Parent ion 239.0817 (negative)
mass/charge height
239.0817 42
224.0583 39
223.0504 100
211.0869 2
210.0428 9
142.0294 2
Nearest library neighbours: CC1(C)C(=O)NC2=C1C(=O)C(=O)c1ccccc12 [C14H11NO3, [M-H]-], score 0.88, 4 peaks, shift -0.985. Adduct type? [M-H]-. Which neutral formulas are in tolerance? C9H13ClN6 (-0.2 ppm), C6H16N4O4S (-1.0 ppm), C9H12F4N2O (+1.7 ppm), C14H12N2O2 (-3.8 ppm); 8 CHNOPSFCl formulas within 5 ppm. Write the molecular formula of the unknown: C14H12N2O2. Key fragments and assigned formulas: 224.0583 C13H8N2O2-, 223.0504 C13H7N2O2-, 210.0428 C12H6N2O2-. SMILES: c12ccccc1-c1nc(C(C)C)[nH]c1C(=O)C2=O. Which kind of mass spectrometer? Orbitrap ID-X. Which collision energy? 45% (normalized).
